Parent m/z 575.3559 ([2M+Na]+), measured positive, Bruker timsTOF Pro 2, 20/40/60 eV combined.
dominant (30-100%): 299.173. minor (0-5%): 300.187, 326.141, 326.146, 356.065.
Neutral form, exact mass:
276.1838
So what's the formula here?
C16H24N2O2
Give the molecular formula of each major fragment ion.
299.173 C16H24N2NaO2+
